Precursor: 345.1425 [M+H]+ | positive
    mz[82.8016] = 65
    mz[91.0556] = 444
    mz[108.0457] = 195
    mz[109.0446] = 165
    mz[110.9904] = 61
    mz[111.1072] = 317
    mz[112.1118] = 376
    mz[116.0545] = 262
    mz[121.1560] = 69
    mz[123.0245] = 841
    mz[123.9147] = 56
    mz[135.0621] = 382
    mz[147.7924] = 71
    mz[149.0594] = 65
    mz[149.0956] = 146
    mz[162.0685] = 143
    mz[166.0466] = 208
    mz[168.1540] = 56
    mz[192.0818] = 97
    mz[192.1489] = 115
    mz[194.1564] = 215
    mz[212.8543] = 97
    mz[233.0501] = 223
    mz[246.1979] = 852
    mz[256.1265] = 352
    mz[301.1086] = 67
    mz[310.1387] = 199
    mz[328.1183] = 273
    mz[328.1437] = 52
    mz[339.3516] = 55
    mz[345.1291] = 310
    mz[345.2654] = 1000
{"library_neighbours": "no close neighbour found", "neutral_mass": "344.1348", "formula": "C16H19F3N2O3", "neutral_losses": "H3N (ammonia) to 328.1183", "rdbe": "7", "groups": "amide; benzene ring; trifluoromethyl", "smiles": "CN(C)C(=O)CN(CC(F)(F)F)C(=O)C1CCOc2ccccc21", "instrument": "Bruker timsTOF Pro 2", "collision_energy": "20/40/60 eV combined", "ccs": "181.6"}
